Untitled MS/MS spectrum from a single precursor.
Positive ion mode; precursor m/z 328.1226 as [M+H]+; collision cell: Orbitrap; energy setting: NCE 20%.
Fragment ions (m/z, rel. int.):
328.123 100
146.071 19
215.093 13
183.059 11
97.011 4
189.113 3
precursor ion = C16H18N5OS+
formula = C16H17N5OS
rdbe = 11
smiles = c1csc(CNC(=O)NCCn2cc(-c3ccncc3)cn2)c1
name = 3-{2-[4-(pyridin-4-yl)-1H-pyrazol-1-yl]ethyl}-1-[(thiophen-2-yl)methyl]urea
